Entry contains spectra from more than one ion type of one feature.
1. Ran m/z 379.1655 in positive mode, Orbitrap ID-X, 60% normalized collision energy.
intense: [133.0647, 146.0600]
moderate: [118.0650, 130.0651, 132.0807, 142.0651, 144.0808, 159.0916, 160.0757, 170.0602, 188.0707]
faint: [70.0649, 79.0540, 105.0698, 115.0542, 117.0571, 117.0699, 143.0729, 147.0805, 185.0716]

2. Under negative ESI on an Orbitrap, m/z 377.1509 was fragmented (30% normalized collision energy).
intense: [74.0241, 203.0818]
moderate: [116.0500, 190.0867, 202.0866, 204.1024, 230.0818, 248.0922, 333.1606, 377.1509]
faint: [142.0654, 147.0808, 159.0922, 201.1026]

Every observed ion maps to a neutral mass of 378.1582 from 379.1655 as [M+H]+; 378.1582 from 377.1509 as [M-H]-.
Which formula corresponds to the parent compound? C22H22N2O4. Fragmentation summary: from the [M-H]- precursor, 333.1606 C21H21N2O2-, 248.0922 C13H14NO4-, 230.0818 C13H12NO3-, 203.0818 C11H11N2O2-, 74.0241 C2H4NO2-. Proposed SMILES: O=C(CCc1ccc2c(c1)CCO2)NC(Cc1c[nH]c2ccccc12)C(=O)O.
